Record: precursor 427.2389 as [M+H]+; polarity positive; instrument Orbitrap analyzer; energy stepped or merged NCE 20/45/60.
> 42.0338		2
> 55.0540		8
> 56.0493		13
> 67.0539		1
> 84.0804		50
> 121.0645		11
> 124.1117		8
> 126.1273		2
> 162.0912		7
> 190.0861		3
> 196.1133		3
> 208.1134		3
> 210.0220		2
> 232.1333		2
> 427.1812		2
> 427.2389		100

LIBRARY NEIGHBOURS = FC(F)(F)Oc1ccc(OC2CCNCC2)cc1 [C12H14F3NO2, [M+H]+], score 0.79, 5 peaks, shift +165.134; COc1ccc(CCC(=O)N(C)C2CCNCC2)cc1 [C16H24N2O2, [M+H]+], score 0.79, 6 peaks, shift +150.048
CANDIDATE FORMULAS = C15H29F3N8O3 (+0.4 ppm), C25H31FN2O3 (-0.6 ppm), C20H40ClO5P (+3.4 ppm), C17H38N4O4S2 (-4.3 ppm); 45 CHNOPSFCl formulas within 5 ppm
FORMULA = C25H31FN2O3
FRAGMENTS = 121.0645 C8H9O+; 84.0804 C5H10N+; 56.0493 C3H6N+
DIAGNOSTIC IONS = 84.0804 = tetrahydropyridinium (piperidine type)
SMILES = COc1cccc(CC(=O)N2CCC(N3CCC(Oc4ccccc4F)CC3)CC2)c1
